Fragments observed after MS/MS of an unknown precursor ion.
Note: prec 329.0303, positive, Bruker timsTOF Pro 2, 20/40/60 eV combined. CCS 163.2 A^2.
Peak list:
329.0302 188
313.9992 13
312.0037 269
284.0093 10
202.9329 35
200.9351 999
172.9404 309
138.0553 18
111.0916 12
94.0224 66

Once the [M+H]+ adduct is accounted for, M = 329.0303 - 1.0073 = 328.0230 Da.
The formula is C13H14BrFN2O2 (+2.3 ppm, RDBE 7).
Interpretation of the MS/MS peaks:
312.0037 C13H12BrFNO2+, loss of ammonia (H3N)
200.9351 C7H3BrFO+, loss of C6H12N2O
172.9404 C6H3BrF+, loss of C7H12N2O2
94.0224 C6H3F+, loss of C7H12BrN2O2
Structural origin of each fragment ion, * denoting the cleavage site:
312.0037 *C(=O)C1CN(C(=O)c2cc(Br)ccc2F)CC1C
200.9351 *C(=O)c1cc(Br)ccc1F
172.9404 *c1cc(Br)ccc1F
94.0224 *c1ccc(F)c(*)c1
Confirmed: CC1CN(C(=O)c2cc(Br)ccc2F)CC1C(N)=O (C13H14BrFN2O2).
